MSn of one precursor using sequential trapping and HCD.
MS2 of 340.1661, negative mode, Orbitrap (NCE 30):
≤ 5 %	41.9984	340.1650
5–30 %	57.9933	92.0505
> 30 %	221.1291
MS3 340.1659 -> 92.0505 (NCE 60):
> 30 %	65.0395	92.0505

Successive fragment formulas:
C19H22N3O3- -(C13H16N2O3)-> C6H6N-
adduct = [M-H]-
formula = C19H23N3O3
class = Benzenoids > Benzene and substituted derivatives > N-phenylureas
smiles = CCCCN(Cc1ccc(C(=O)NO)cc1)C(=O)Nc1ccccc1
name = Nexturastat A
